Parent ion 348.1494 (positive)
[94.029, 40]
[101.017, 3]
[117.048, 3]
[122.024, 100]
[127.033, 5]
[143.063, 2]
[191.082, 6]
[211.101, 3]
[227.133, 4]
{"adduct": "[M+H]+", "candidate_formulas": "C10H20F3N5O5 (+1.4 ppm), C16H21N5O2S (+1.5 ppm), C9H24ClFN7O2P (+5.6 ppm), C13H23Cl2N7 (+8.4 ppm), C16H26FNO2S2 (+9.3 ppm); 63 CHNOPSFCl formulas within 10 ppm", "formula": "C16H21N5O2S", "precursor_ion": "C16H22N5O2S+", "groups": "amide; pyridine; piperazine", "name": "5-[4-(3-tert-butyl-1,2,4-thiadiazol-5-yl)piperazine-1-carbonyl]-1,2-dihydropyridin-2-one", "smiles": "CC(C)(C)c1nsc(N2CCN(C(=O)c3ccc(=O)[nH]c3)CC2)n1", "instrument": "Bruker timsTOF Pro 2", "collision_energy": "60 eV", "ccs": "188.1"}
